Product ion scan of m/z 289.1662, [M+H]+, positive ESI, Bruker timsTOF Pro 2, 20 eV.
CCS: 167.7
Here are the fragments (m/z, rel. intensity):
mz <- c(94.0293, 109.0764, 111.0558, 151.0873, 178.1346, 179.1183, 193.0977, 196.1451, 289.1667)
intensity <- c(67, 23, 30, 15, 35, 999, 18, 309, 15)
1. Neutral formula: C15H20N4O2
2. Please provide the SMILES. CCn1cc(C2OCCCC2NC(=O)c2cc[nH]c2)cn1
3. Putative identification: N-[(2R,3S)-2-(1-ethyl-1H-pyrazol-4-yl)oxan-3-yl]-1H-pyrrole-3-carboxamide
